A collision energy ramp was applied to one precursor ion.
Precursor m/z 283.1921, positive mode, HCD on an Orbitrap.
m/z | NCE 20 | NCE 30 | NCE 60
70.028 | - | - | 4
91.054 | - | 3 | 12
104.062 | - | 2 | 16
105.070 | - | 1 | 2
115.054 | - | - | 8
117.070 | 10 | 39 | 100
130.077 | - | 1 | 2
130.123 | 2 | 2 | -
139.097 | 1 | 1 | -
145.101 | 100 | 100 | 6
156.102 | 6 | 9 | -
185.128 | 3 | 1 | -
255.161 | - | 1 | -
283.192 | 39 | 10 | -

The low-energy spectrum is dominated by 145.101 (C11H13+), the high-energy spectrum by 117.070 (C9H9+).
In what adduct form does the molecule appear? [M+H]+
Give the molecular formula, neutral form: C17H22N4
Write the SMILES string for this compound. c1nc2n(n1)CC(NCc1ccc(C3CCC3)cc1)CC2
